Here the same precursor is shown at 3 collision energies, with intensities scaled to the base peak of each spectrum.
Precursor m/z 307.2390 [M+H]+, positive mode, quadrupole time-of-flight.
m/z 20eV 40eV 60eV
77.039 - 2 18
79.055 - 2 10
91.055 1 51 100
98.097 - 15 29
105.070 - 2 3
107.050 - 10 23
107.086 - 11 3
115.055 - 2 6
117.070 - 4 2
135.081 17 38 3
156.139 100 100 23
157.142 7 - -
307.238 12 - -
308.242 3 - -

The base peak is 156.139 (C9H18NO+) when the collision energy is low and 91.055 (C7H7+) when it is high.
fragments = 156.139 C9H18NO+, 135.081 C9H11O+, 107.086 C8H11+, 107.050 C7H7O+, 98.097 C6H12N+, 91.055 C7H7+, 79.055 C6H7+, 77.039 C6H5+
formula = C18H30N2O2
smiles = CCOc1ccccc1CNCC1CCN(CC(C)O)CC1
